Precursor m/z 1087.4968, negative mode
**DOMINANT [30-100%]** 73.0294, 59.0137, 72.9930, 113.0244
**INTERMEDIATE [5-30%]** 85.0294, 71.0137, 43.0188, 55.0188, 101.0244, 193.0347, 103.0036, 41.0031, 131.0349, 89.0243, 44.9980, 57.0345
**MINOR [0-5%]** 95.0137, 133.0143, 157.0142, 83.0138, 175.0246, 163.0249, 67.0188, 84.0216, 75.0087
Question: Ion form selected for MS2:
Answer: [M-H]-
Question: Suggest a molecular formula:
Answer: C52H80O24
Question: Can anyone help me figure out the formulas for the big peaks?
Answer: 113.0244 C5H5O3-, 85.0294 C4H5O2-, 73.0294 C3H5O2-, 72.9930 C2HO3-, 71.0137 C3H3O2-, 59.0137 C2H3O2-, 55.0188 C3H3O-, 43.0188 C2H3O-
Question: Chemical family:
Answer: Lipids and lipid-like molecules > Prenol lipids > Terpene glycosides
Question: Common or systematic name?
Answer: 3-GluA-28-Xyl(1-4)Rha(1-2)Ara Medicagenic acid (NMR)
Question: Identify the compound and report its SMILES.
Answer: CC1OC(OC2C(OC(=O)C34CCC(C)(C)CC3C3=CCC5C6(C)CC(O)C(OC7OC(C(=O)O)C(O)C(O)C7O)C(C)(C(=O)O)C6CCC5(C)C3(C)CC4)OCC(O)C2O)C(O)C(O)C1OC1OCC(O)C(O)C1O
Question: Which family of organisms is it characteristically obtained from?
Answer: Fabaceae
Question: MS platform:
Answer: Orbitrap ID-X, MSn scans merged into one pseudo-MS2
Question: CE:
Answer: merged NCE 20/40/45/60
